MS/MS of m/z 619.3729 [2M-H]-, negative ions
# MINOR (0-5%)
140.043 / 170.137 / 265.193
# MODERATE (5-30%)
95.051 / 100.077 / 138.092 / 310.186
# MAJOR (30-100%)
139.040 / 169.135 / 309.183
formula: C16H26N2O4
precursor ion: C32H51N4O8-
fragments: 309.183 C16H25N2O4-; 265.193 C15H25N2O2-; 169.135 C9H17N2O-; 139.040 C7H7O3-; 138.092 C8H12NO-; 100.077 C5H10NO-; 95.051 C6H7O-
rdbe: 5
groups: carboxylic acid; amide; piperazine
smiles: CC(C)(C)C(=O)N1CCN(C(=O)CC2(CC(=O)O)CC2)CC1
name: 2-(1-{2-[4-(2,2-dimethylpropanoyl)piperazin-1-yl]-2-oxoethyl}cyclopropyl)acetic acid
instrument: Bruker timsTOF Pro 2
collision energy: 60 eV
ccs: 248.7
